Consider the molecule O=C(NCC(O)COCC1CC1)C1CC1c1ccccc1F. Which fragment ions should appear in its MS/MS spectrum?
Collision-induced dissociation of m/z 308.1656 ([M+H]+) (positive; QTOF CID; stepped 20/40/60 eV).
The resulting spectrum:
# Peak m/z|Rel. Int.|assignment
92.071|0.09|C3H10NO2+
109.046|0.16|C7H6F+
115.055|0.23|
125.040|0.11|
133.046|0.15|C9H6F+
135.062|0.45|C9H8F+
145.046|0.69|C10H6F+
146.119|0.07|C7H16NO2+
163.056|1.00|C10H8FO+
180.083|0.03|C10H11FNO+
236.109|0.80|C13H15FNO2+
237.103|0.18|
254.120|0.63|C13H17FNO3+
290.155|0.08|C17H21FNO2+
308.166|0.19|C17H23FNO3+
